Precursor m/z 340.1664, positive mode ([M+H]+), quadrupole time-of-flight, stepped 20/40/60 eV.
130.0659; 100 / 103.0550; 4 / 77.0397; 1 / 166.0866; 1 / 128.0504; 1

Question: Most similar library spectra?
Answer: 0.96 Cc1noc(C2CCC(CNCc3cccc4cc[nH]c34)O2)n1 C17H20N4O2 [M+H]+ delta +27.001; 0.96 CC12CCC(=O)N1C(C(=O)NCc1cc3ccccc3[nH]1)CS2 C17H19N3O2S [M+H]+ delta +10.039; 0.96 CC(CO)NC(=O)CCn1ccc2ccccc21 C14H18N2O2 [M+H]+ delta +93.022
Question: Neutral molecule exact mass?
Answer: 339.1583
Question: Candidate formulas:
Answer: C19H21N3O3 (+2.5 ppm), C9H22FN9O2S (-2.9 ppm), C13H23F2N3O5 (-4.3 ppm); 44 CHNOPSFCl formulas within 10 ppm
Question: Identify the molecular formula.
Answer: C19H21N3O3
Question: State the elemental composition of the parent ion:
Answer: C19H22N3O3+
Question: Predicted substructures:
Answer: amide; imide; benzene ring; indole
Question: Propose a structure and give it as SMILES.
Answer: O=C(CN1C(=O)C2CCCCC2C1=O)NCc1cc2ccccc2[nH]1
